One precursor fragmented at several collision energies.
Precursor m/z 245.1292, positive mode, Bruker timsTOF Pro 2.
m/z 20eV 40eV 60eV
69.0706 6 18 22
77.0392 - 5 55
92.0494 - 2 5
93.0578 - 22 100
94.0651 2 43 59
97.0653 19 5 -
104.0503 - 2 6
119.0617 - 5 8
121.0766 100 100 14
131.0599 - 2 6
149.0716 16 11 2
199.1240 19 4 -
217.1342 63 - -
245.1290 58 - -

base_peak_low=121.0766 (C7H9N2+); base_peak_high=93.0578 (C6H7N+)
1. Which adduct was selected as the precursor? [M+H]+
2. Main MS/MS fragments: 217.1342 C13H17N2O+, 199.1240 C13H15N2+, 149.0716 C8H9N2O+, 121.0766 C7H9N2+, 97.0653 C6H9O+, 94.0651 C6H8N+, 93.0578 C6H7N+, 77.0392 C6H5+
3. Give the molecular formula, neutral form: C14H16N2O2
4. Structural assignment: O=C1CN(C(=O)C2CCCC2)c2ccccc2N1
5. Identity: 4-cyclopentanecarbonyl-1,2,3,4-tetrahydroquinoxalin-2-one
